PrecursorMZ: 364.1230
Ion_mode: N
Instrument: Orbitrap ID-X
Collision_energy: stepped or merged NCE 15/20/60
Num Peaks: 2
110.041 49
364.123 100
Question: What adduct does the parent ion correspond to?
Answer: [M+Cl]-
Question: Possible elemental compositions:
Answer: C10H24FN5O4S (+0.9 ppm), C18H20FN3O2 (-1.1 ppm), C11H17F2N9O (+3.6 ppm); 21 CHNOPSFCl formulas within 5 ppm
Question: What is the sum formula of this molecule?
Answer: C18H20FN3O2
Question: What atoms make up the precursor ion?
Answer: C18H20ClFN3O2-
Question: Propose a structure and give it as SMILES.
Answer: c1(N2CCC(NC(=O)Nc3cccc(F)c3)C2)ccccc1OC
